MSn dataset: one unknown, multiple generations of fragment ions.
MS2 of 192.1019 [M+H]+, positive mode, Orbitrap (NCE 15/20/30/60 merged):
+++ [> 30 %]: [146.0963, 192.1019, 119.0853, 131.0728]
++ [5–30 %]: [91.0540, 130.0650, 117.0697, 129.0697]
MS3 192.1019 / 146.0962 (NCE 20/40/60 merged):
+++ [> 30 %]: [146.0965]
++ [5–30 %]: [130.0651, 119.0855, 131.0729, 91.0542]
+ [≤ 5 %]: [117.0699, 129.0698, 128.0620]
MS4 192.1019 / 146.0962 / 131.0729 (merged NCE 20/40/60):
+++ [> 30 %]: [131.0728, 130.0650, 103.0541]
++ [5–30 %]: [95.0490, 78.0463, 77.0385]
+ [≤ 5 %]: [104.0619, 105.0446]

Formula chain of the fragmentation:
C11H14NO2+, minus CH2O2 gives C10H12N+, minus CH3 gives C9H9N+
formula: C11H13NO2
smiles: Cc1cccc2c1CCNC2C(=O)O
